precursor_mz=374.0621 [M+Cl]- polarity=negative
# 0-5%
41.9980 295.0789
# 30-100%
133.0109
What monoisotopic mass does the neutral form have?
339.0929
Which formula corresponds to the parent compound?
C19H17NO3S
Q: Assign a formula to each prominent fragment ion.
41.9980 CNO-
Inferred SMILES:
C(CC)OC(=O)c1ccc(NC(=O)c2csc3ccccc23)cc1
What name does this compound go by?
propyl 4-[(1-benzothien-3-ylcarbonyl)amino]benzoate
MS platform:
Orbitrap ID-X
Collision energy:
60% (normalized)
